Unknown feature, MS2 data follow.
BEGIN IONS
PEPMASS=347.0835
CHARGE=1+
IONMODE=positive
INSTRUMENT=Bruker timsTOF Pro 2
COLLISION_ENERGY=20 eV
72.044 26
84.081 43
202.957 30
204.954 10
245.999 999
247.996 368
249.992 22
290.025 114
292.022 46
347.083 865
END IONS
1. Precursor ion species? [M+H]+
2. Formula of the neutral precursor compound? C14H19ClN2O4S
3. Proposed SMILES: CC1CN(C(=O)c2cc(S(=O)(=O)N(C)C)ccc2Cl)CCO1
